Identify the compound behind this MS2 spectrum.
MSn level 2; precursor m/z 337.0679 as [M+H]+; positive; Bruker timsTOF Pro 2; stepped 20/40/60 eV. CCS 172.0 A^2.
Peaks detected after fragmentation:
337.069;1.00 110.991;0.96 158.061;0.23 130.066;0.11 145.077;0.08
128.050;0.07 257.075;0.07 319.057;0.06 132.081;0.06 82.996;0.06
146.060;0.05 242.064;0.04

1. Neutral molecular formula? C15H16N2O3S2
2. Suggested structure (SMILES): CS(=O)(=O)N1CCc2c(cccc2NC(=O)c2ccsc2)C1
3. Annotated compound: N-(2-methanesulfonyl-1,2,3,4-tetrahydroisoquinolin-5-yl)thiophene-3-carboxamide
